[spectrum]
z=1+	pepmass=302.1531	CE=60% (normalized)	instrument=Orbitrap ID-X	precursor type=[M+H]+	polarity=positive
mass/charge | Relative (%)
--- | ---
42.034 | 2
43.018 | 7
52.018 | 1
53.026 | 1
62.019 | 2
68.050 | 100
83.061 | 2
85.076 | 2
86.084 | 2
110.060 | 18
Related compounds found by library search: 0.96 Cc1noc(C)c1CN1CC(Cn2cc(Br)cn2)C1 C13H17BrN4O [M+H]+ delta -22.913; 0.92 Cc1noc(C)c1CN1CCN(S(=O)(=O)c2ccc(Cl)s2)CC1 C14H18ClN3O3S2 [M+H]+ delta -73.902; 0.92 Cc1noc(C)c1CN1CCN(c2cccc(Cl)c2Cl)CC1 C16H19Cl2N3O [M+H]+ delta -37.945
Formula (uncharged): C13H23N3O3S
Major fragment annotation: 110.060 C6H8NO+; 68.050 C4H6N+
SMILES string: CCCS(=O)(=O)N1CCN(Cc2c(C)noc2C)CC1
